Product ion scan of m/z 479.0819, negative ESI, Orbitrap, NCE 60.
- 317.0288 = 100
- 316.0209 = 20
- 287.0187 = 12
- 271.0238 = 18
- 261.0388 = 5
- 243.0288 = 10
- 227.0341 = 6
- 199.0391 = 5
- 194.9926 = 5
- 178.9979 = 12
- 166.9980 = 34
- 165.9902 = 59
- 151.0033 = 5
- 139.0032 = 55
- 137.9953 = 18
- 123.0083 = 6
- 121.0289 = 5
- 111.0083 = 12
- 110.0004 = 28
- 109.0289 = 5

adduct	[M-H]-
formula	C21H20O13
neutral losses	C6H10O5 (an anhydrohexose) to 317.0288
diagnostic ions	151.0033 = flavonoid A-ring RDA ion (1,3A-)
np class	Shikimates and Phenylpropanoids; Flavonoids; Flavonols
name	Quercetagitrin
smiles	O1C(CO)C(O)C(O)C(O)C1Oc1cc2oc(-c3ccc(O)c(O)c3)c(O)c(=O)c2c(O)c1O
reported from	Tagetes erecta, Achillea biebersteinii, Tagetes patula, Tagetes lucida and others
